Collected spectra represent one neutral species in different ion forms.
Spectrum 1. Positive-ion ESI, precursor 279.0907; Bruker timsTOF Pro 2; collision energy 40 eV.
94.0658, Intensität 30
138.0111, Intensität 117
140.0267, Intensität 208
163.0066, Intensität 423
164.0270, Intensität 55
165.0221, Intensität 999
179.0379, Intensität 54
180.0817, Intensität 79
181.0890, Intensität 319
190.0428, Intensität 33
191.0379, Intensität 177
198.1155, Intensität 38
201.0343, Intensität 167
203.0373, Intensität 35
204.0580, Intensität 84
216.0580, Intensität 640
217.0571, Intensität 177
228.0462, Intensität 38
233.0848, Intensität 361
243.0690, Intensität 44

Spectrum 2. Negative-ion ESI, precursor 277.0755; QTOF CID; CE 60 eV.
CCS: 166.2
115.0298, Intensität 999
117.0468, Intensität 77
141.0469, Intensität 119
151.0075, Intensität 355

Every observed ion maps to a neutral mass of 278.0834 from 279.0907 as [M+H]+, 278.0828 from 277.0755 as [M-H]-.
formula: C14H15ClN2O2
fragments: from the [M-H]- precursor, 151.0075 C7H4ClN2-; 115.0298 C7H3N2-
smiles: C1(C)(C(=O)O)CCN(c2c(Cl)cccc2C#N)CC1
